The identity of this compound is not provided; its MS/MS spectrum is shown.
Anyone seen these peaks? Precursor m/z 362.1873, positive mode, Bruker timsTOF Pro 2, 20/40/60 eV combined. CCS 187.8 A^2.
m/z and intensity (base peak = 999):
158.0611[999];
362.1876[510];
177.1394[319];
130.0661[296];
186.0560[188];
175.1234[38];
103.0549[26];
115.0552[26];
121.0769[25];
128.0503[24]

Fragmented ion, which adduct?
[M+H]+
Monoisotopic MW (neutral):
361.1790
Precursor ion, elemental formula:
C22H24N3O2+
Which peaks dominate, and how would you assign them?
186.0560 C11H8NO2+, 177.1394 C11H17N2+, 175.1234 C11H15N2+, 158.0611 C10H8NO+, 130.0661 C9H8N+
m/z 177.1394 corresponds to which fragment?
C11H17N2+
Name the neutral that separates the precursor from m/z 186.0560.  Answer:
C11H16N2
State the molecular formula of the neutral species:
C22H23N3O2
In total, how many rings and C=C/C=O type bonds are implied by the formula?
13
Functional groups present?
amide, aniline nitrogen, benzene ring, pyridine, piperidine
What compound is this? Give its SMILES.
[nH]1c(=O)c(CC(=O)Nc2ccccc2N2CCCCC2)cc2ccccc12
